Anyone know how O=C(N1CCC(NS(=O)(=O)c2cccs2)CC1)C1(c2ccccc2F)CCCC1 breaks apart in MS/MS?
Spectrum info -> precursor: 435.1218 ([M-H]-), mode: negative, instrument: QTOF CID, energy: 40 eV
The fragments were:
82.996 67 "C4H3S-"
146.958 501 "C4H3O2S2-"
147.024 44
161.969 114 "C4H4NO2S2-"
179.064 23
186.092 117 "C12H12NO-"
187.984 100 "C6H6NO2S2-"
243.027 161 "C9H11N2O2S2-"
244.035 400
273.038 44
339.065 21 "C15H16FN2O2S2-"
435.123 999 "C21H24FN2O3S2-"
